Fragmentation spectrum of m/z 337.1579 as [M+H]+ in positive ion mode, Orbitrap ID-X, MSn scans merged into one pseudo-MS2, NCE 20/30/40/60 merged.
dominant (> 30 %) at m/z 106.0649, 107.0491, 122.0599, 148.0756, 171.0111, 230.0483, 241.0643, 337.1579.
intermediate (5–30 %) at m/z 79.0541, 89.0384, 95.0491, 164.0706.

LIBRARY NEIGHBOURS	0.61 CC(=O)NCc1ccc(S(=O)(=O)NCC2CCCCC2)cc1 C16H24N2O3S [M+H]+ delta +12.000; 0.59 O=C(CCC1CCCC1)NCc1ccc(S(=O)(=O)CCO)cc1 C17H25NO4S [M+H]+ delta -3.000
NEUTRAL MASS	336.1508
CANDIDATE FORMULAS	C17H24N2O3S (-0.4 ppm), C16H26ClFO4 (+0.8 ppm), C17H22ClFN4 (-3.2 ppm), C19H25ClO3 (+4.2 ppm), C10H21FN8O2S (+4.2 ppm); 24 CHNOPSFCl formulas within 5 ppm
FORMULA	C17H24N2O3S
SMILES	CC(=O)NCc1ccc(S(=O)(=O)N2CC3(CCCCC3)C2)cc1
